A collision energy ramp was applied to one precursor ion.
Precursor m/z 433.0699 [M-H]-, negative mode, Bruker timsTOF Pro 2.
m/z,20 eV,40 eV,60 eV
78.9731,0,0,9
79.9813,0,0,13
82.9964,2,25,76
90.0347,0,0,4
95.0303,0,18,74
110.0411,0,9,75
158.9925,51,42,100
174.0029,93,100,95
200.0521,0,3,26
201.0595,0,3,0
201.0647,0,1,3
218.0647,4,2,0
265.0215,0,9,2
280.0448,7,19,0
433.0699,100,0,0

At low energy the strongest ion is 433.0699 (C20H18FN2O4S2-), but at high energy 158.9925 (C6H4FO2S-) outgrows it.
Question: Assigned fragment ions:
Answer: 280.0448 C13H11FNO3S-; 174.0029 C6H5FNO2S-; 158.9925 C6H4FO2S-; 95.0303 C6H4F-; 82.9964 C4H3S-
Question: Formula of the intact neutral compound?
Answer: C20H19FN2O4S2
Question: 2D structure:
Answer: COc1ccccc1N(CC(=O)NCc1cccs1)S(=O)(=O)c1ccc(F)cc1
